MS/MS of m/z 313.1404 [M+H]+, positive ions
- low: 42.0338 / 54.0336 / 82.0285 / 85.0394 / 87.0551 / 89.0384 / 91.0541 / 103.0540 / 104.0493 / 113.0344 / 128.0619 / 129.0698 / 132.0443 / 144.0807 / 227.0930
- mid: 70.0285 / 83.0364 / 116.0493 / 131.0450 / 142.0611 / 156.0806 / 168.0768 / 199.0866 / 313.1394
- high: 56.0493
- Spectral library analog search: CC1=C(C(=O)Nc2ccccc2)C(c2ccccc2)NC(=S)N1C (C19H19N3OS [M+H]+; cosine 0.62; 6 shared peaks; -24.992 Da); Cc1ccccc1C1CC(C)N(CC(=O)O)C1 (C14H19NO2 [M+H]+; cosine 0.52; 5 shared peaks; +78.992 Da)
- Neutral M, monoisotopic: 312.1335
- What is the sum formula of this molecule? C15H16N6O2
- Assigned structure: O=C1NCCN1C(=O)N1CC(n2cc(-c3ccccc3)nn2)C1
- Which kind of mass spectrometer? Orbitrap ID-X, MSn scans merged into one pseudo-MS2
- CE: NCE 20/30/40/60 merged
